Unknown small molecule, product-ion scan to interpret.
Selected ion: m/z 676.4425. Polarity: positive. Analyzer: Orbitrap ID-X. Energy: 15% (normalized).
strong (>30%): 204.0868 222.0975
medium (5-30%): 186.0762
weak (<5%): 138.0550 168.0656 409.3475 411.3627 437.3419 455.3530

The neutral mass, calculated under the [M+H]+ assumption, is 676.4425 - 1.0073 = 675.4352 Da.
Considering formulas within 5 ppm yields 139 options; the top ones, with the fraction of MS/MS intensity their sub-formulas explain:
C33H58N9O4P +0.4 ppm, 100%
C38H61NO9 +0.9 ppm, 100%
C30H59FN9O5P -1.3 ppm, 100%
Candidate C38H61NO9 preferred (+0.9 ppm, RDBE 9); candidates such as C33H58N9O4P achieve the same coverage only with more heteroatom kinds.
Fragments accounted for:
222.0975 C8H16NO6+, loss of C30H46O3
204.0868 C8H14NO5+, loss of C30H48O4; HexNAc oxonium
186.0762 C8H12NO4+, loss of C30H50O5
168.0656 C8H10NO3+, loss of C30H52O6
Observed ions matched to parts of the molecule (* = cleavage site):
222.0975 *OC1OC(CO)C(O)C(O)C1NC(C)=O
204.0868 *C1OC(CO)C(O)C(O)C1NC(C)=O
The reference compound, CC(=O)NC1C(OC2CCC3(C)C(CCC4(C)C3CC=C3C5CC(C)(C)CCC5(C(=O)O)C(O)CC34C)C2(C)C)OC(CO)C(O)C1O, has the formula C38H61NO9.
State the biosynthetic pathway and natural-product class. Terpenoids > Triterpenoids > Oleanane triterpenoids
